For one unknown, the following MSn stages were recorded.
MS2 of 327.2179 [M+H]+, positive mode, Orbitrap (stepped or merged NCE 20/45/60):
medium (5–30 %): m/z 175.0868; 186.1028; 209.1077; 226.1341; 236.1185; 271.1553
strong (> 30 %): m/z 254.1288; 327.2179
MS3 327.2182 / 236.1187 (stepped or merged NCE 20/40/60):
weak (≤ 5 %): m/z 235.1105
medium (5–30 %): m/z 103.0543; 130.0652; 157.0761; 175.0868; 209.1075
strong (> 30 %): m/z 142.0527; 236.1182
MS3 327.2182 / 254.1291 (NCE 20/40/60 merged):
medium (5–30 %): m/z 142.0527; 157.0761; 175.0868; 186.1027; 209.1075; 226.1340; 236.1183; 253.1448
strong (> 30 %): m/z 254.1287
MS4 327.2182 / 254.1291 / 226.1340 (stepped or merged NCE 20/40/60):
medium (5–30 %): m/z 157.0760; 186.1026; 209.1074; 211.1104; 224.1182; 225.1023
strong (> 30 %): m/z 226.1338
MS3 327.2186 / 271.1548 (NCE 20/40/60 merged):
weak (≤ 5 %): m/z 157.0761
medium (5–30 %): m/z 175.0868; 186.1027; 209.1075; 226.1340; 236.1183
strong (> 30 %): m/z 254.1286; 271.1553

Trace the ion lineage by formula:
C19H27N4O+, minus C4H13NO gives C15H14N3+
C19H27N4O+, minus C4H11N gives C15H16N3O+, minus CO gives C14H16N3+
C19H27N4O+, minus C4H8 gives C15H19N4O+
{"formula": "C19H26N4O", "smiles": "Cc1cc(C)c2ccc(N3CCC(C(=O)NC(C)(C)C)C3)nc2n1"}
